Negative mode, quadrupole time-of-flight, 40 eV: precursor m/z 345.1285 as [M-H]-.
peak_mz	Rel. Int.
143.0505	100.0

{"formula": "C18H22N2O3S", "groups": "sulfonamide, benzene ring, piperidine, pyrrolidine", "smiles": "O=S(=O)(NCCOc1cccc2ccccc12)N1CC2CCC1C2"}
